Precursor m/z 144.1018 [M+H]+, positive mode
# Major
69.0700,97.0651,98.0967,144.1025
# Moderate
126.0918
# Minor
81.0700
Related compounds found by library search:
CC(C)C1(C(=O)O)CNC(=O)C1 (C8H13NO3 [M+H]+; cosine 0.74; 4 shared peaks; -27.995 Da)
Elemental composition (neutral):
C7H13NO2
What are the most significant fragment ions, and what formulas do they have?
126.0918 C7H12NO+, 98.0967 C6H12N+, 97.0651 C6H9O+, 81.0700 C6H9+, 69.0700 C5H9+
Which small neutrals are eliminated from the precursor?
H2O (water) to 126.0918, CH2O2 (formic acid (or H2O + CO)) to 98.0967
Key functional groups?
carboxylic acid; primary amine
Give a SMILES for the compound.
NCC1(C(=O)O)CCCC1
Which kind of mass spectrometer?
Orbitrap ID-X
Which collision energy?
NCE 15%
